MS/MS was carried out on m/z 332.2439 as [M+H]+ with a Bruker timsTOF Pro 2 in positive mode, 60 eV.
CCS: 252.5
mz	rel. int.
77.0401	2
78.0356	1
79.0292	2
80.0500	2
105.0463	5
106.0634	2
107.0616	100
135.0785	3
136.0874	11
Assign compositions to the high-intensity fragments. 136.0874 C7H10N3+, 107.0616 C6H7N2+, 105.0463 C6H5N2+
Formula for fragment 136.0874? C7H10N3+
Molecular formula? C18H29N5O
Anyone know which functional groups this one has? lactam, secondary amine, tertiary amine, pyrazole
Best-matching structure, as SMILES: CN(Cc1cnn2c1CNCC2)C1CCN(C2CCCCC2)C1=O
